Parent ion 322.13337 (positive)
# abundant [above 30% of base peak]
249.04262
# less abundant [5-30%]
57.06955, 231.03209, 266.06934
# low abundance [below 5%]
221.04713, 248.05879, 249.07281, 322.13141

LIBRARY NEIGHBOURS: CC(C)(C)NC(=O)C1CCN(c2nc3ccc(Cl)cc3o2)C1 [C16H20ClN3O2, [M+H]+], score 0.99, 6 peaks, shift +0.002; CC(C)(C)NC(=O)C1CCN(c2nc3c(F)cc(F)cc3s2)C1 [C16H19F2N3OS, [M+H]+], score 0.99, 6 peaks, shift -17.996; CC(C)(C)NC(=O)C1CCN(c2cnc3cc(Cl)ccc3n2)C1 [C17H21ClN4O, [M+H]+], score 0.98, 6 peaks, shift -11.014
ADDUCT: [M+H]+
FORMULA: C14H19N5O2S
FRAGMENTS: 266.06934 C10H12N5O2S+; 57.06955 C4H9+
SMILES: CN(CC1CN(c2ccc3nccn3n2)C1)S(=O)(=O)C1CC1
INSTRUMENT: Orbitrap ID-X
COLLISION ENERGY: NCE 45
